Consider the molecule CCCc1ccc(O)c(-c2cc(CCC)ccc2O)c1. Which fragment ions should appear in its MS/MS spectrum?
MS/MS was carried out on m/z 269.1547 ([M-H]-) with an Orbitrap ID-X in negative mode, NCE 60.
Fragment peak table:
Mass: 193.065 196.052 211.076 222.105 223.112 225.092 239.107 240.115 249.128 251.144 269.154
intensity: 9 6 4 12 6 100 19 74 3 10 17
label: [C14H9O-] [C13H8O2-] [C14H11O2-] [C16H14O-] [C16H15O-] [C15H13O2-] [C16H15O2-] [C16H16O2-] - [C18H19O-] [C18H21O2-]
